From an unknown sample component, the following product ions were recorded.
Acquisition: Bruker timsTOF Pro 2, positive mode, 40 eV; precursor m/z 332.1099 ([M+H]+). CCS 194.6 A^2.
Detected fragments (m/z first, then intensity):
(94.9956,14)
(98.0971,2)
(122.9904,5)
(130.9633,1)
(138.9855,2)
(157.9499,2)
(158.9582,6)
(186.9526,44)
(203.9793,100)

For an [M+H]+ ion, the uncharged species has mass 332.1099 - 1.0073 = 331.1026 Da.
Neutral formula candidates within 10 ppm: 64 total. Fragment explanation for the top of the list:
C9H18FN3O9 -0.3 ppm, 99%
C11H21ClF2N3O2P -0.5 ppm, 99%
C13H21N3O3S2 +0.6 ppm, 100%
C10H22FN3O4S2 -2.9 ppm, 97%
Same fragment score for C13H21N3O3S2 and C9H18FN3O9; reported formula C13H21N3O3S2 (error +0.6 ppm, RDBE 5).
Formulas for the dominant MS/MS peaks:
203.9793 C6H6NO3S2+, loss of C7H16N2
186.9526 C6H3O3S2+, loss of C7H19N3
158.9582 C5H3O2S2+, loss of C8H19N3O
122.9904 C6H3OS+, loss of C7H19N3O2S
94.9956 C5H3S+, loss of C8H19N3O3S
Taken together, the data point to CNCC1CCN(C(=O)c2cc(S(N)(=O)=O)c(C)s2)CC1 (C13H21N3O3S2).
